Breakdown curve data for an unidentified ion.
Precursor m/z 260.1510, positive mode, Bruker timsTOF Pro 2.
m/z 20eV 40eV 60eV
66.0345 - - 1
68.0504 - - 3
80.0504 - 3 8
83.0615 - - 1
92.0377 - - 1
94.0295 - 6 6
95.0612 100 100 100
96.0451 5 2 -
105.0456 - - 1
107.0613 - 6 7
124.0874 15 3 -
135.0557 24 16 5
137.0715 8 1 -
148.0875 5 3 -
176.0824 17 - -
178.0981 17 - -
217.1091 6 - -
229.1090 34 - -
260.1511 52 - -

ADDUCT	[M+H]+
FRAGMENTS	229.1090 C12H13N4O+, 178.0981 C9H12N3O+, 176.0824 C9H10N3O+, 135.0557 C7H7N2O+, 124.0874 C6H10N3+, 95.0612 C5H7N2+
FORMULA	C13H17N5O
SMILES	Cc1ncc(C(=O)N(C)Cc2cnn(C)c2)c(C)n1
